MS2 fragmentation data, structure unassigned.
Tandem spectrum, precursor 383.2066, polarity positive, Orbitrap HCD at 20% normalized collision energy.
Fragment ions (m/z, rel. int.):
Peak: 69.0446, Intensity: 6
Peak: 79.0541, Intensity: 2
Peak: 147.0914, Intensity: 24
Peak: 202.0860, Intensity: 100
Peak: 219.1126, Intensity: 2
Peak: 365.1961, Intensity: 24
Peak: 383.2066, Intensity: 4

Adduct [M+H]+ -> M = 383.2066 - 1.0073 = 382.1993 Da
34 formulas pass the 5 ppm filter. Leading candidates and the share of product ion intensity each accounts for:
C15H27N8O2P -0.4 ppm, 100%
C16H27ClN8O -0.8 ppm, 100%
C21H26N4O3 -3.1 ppm, 100%
Rather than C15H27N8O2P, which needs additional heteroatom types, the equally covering C21H26N4O3 is selected (-3.1 ppm, RDBE 11).
Reading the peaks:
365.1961 C21H25N4O2+, loss of water (H2O)
202.0860 C12H12NO2+, loss of C9H15N3O
147.0914 C9H11N2+, loss of C12H16N2O3
69.0446 C3H5N2+, loss of C18H22N2O3
Fragment-to-structure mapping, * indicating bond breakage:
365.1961 *C1CC(Cn2cccn2)CC1NC(=O)c1cccc2c1ccn2CCOC
202.0860 *C(=O)c1cccc2c1ccn2CCOC
147.0914 *C1CC(Cn2cccn2)CC1*
69.0446 *n1cccn1
With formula C21H26N4O3, the structure that explains the spectrum is c1ccc2c(ccn2CCOC)c1C(=O)NC1CC(Cn2cccn2)CC1O.
Because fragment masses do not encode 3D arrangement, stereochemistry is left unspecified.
